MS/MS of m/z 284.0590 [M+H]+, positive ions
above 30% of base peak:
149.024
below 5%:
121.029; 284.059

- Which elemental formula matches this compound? C12H13NO5S
- Major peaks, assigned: 149.024 C8H5O3+
- Annotation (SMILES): O=C(O)c1ccc(C(=O)NC2CCS(=O)(=O)C2)cc1
- Instrument: Bruker timsTOF Pro 2
- Which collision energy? 20 eV
- CCS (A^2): 165.2
